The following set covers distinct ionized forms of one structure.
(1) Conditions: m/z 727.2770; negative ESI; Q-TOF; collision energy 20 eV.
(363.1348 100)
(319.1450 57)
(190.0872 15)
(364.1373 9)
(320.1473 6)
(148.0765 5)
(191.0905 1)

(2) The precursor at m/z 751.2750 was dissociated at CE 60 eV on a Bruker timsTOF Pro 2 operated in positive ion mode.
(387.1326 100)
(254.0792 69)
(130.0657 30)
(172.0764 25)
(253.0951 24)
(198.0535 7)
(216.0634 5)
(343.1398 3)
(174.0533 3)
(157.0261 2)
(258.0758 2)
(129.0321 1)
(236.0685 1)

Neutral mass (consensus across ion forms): 364.1421 from 727.2770 as [2M-H]-; 364.1429 from 751.2750 as [2M+Na]+
formula	C21H20N2O4
fragments	from the [2M-H]- precursor, 363.1348 C21H19N2O4-; 319.1450 C20H19N2O2-; 190.0872 C11H12NO2-; 148.0765 C9H10NO-
smiles	CC(=O)N1C=Cc2ccccc2C1CC(=O)NC(C(=O)O)c1ccccc1
